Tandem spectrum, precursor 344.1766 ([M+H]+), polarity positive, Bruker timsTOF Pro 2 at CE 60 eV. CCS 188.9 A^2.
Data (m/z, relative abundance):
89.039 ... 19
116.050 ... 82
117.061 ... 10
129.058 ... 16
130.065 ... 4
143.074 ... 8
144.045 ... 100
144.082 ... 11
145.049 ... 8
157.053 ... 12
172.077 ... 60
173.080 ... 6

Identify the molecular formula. C22H21N3O
Which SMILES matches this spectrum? CCn1cc(C(=O)N(Cc2ccc(C#N)cc2)C2CC2)c2ccccc21
